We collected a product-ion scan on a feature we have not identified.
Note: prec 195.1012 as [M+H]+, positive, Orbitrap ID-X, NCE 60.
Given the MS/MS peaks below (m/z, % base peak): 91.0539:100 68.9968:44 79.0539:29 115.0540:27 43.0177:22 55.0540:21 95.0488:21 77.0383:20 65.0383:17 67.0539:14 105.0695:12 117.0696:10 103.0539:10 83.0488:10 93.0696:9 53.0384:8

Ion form [M+H]+; neutral M computed as 195.1012 - 1.0073 = 194.0939.
Q: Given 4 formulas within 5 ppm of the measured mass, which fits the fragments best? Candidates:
C9H16F2S -0.8 ppm, 12%
C11H14O3 -1.9 ppm, 93%
C6H15ClN4O +2.5 ppm, 12%
C5H15N4O2P +3.4 ppm, 84%
Note: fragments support C11H14O3 best. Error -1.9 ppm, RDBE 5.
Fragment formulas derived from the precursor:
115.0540 C9H7+, loss of C2H8O3
105.0695 C8H9+, loss of C3H6O3
95.0488 C6H7O+, loss of C5H8O2
91.0539 C7H7+, loss of C4H8O3
67.0539 C5H7+, loss of C6H8O3
65.0383 C5H5+, loss of C6H10O3
55.0540 C4H7+, loss of C7H8O3
Which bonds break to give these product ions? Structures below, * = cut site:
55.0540 *C=CCC
Everything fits O(C)c1cc(=O)oc(C)c1C=CCC, a C11H14O3 molecule.
